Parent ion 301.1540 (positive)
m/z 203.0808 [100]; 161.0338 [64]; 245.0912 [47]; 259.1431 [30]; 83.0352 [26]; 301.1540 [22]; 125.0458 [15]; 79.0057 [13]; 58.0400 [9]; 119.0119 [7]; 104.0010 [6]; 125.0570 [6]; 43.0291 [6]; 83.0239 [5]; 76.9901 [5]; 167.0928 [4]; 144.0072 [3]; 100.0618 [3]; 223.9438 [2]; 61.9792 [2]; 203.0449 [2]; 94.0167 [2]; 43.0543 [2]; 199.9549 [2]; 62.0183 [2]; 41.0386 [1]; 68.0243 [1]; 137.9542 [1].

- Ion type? [M+H]+
- Candidate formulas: C14H24ClF3O (-0.2 ppm), C12H21ClN6O (+0.6 ppm), C10H20N8OS (-4.5 ppm); 15 CHNOPSFCl formulas within 5 ppm
- Which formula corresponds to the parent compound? C12H21ClN6O
- MS2 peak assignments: 259.1431 C10H20ClN6+; 245.0912 C8H14ClN6O+; 203.0808 C6H12ClN6+; 83.0239 C3H3N2O+; 43.0291 CH3N2+
- What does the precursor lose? C2H2O (ketene) to 259.1431, C4H8 (butene) to 245.0912
- List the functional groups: amide; aryl chloride
- Deduced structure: CCCCN(NC(C)=O)c1nc(Cl)nc(NC(C)C)n1
- Instrument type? Orbitrap ID-X, MSn scans merged into one pseudo-MS2
- Collision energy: merged NCE 20/30/40/60
